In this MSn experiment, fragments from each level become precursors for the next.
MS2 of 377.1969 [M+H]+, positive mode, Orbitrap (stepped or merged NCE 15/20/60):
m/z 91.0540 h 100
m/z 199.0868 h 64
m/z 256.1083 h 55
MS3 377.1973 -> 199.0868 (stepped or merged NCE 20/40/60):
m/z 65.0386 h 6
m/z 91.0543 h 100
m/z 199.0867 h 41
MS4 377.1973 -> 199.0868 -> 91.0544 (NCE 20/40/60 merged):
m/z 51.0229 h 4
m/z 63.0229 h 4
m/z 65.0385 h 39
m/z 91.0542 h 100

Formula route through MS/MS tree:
C22H25N4O2+ -(C10H14N2O)-> C12H11N2O+ -(C5H4N2O)-> C7H7+
formula: C22H24N4O2
smiles: Cc1cccc(C)c1NC(=O)CNC(=O)c1cnn(Cc2ccccc2)c1C
